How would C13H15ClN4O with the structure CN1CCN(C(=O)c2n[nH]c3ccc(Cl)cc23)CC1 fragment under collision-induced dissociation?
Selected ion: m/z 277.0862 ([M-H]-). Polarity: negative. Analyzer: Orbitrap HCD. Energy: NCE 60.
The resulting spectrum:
Ion m/z	151.0061	149.9870	277.0853	121.9922	206.0118	115.0296	261.0539	164.0140	177.9930	148.9904	220.0275	177.0217	41.9980	226.0850	179.0008	241.1084
RA	100	41	29	12	12	10	6	6	6	5	4	4	4	3	3	2
ann	C7H4ClN2-	-	C13H14ClN4O-	-	C9H5ClN3O-	C7H3N2-	C12H10ClN4O-	-	C8H3ClN2O-	C7H2ClN2-	C10H7ClN3O-	-	CNO-	C12H10N4O-	C8H4ClN2O-	C13H13N4O-
